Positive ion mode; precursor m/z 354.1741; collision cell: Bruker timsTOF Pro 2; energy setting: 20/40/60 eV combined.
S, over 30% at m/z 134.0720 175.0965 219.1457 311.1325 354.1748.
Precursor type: [M+H]+. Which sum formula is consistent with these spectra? C19H20FN5O. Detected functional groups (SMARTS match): amide; aniline nitrogen; nitrile; benzene ring; piperazine; aryl fluoride. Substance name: 3-{4-[2-(2-fluorophenyl)acetyl]piperazin-1-yl}-5,6-dimethylpyridazine-4-carbonitrile. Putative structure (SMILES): Cc1nnc(N2CCN(C(=O)Cc3ccccc3F)CC2)c(C#N)c1C.
